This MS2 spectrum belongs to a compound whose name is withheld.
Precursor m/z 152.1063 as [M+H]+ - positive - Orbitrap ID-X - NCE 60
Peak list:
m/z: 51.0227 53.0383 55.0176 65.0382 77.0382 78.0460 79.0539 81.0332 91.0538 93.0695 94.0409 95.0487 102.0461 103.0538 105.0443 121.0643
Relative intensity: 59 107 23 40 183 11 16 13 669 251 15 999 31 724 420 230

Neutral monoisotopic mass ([M+H]+): 152.1063 - 1.0073 = 151.0990 Da
Just C9H13NO matches inside 5 ppm; mass error -4.6 ppm, RDBE 4.
Fragment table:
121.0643 C8H9O+, loss of methylamine (CH5N)
103.0538 C8H7+, loss of CH7NO
95.0487 C6H7O+, loss of C3H7N
93.0695 C7H9+, loss of C2H5NO
91.0538 C7H7+, loss of C2H7NO; benzyl/tropylium
Fragments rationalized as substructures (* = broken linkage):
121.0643 *CCc1ccc(O)cc1
103.0538 *CCc1ccc(*)cc1
95.0487 *c1ccc(O)cc1
93.0695 *Cc1ccc(*)cc1
NPClassifier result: Alkaloids > Tyrosine alkaloids
Final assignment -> N-Methyltyramine, C9H13NO, CNCCc1ccc(O)cc1
